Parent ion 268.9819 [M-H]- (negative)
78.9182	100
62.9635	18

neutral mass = 269.9892
formula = C11H11BrO3
smiles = C1OCC1(CC(=O)O)c1cccc(Br)c1
instrument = Orbitrap ID-X
collision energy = NCE 60%
